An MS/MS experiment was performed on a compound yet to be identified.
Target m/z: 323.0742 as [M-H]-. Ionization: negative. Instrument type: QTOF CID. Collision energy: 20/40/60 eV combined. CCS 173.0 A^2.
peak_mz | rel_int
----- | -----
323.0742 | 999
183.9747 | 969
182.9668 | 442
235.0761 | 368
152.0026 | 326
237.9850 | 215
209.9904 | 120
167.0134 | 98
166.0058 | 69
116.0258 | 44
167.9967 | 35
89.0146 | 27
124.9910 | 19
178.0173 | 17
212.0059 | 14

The [M-H]- assignment implies a neutral mass of 323.0742 + 1.0073 = 324.0815 Da.
Elemental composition C14H17ClN4OS (+1.0 ppm, RDBE 8), picked from 83 formulas within 10 ppm.
MS2 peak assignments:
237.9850 C9H5ClN3OS-, loss of C5H11N
209.9904 C8H5ClN3S-, loss of C6H11NO
183.9747 C6H3ClN3S-, loss of C8H13NO
152.0026 C6H3ClN3-, loss of C8H13NOS
116.0258 C6H2N3-, loss of C8H14ClNOS
This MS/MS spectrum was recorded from C1(NC(=O)C(C)Sc2nc3ncc(Cl)cc3[nH]2)CCCC1, which has the formula C14H17ClN4OS.
